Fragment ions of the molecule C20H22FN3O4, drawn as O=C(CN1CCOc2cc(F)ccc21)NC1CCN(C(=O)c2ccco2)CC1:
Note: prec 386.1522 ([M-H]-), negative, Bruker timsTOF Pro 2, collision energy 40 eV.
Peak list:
111.0247 [90] C6H4FO-
125.0286 [453] C6H4FNO-
136.0211 [999] C7H3FNO-
138.0362 [506] C7H5FNO-
151.0432 [98]
164.0531 [95] C9H7FNO-
166.0673 [793] C9H9FNO-
192.0486 [191] C10H7FNO2-
Ion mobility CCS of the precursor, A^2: 195.3
